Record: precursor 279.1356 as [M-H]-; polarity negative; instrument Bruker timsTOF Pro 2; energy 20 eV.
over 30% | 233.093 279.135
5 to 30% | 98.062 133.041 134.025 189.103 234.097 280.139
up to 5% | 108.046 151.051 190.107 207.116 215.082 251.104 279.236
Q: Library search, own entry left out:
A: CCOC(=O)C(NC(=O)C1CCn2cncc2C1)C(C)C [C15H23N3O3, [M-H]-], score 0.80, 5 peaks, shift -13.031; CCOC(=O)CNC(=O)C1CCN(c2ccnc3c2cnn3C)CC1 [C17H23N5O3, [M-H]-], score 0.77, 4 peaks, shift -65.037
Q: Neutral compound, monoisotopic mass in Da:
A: 280.1423
Q: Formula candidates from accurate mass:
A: C14H20N2O4 (+2.0 ppm), C7H17F5N6 (-2.2 ppm), C13H25ClO4 (-4.5 ppm), C12H25FN2S2 (-5.1 ppm), C13H23F2O2P (+8.9 ppm); 18 CHNOPSFCl formulas within 10 ppm
Q: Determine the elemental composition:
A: C14H20N2O4
Q: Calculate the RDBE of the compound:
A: 6
Q: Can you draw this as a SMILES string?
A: CCOC(=O)CCC(C)NC(=O)c1ccc(C)[nH]c1=O
